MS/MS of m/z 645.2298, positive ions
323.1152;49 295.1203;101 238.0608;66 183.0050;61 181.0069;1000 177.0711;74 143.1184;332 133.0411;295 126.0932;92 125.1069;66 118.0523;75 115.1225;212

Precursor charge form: [2M+H]+. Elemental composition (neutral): C14H18N4O3S. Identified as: 1,3,3-trimethyl-4-{1H-pyrrolo[2,3-b]pyridine-3-sulfonyl}piperazin-2-one. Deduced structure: CN1CCN(S(=O)(=O)c2c[nH]c3ncccc23)C(C)(C)C1=O. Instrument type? Bruker timsTOF Pro 2. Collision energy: 60 eV. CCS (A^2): 239.3.
